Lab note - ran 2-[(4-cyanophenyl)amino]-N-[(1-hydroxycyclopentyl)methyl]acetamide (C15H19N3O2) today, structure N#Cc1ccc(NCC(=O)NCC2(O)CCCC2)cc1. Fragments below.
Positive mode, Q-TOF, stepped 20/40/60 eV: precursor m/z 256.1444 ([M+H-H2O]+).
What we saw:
131.061 (100), 81.070 (26), 98.097 (19), 176.083 (19), 102.034 (10), 104.050 (10), 256.145 (9), 79.055 (7), 77.039 (7), 103.042 (6)
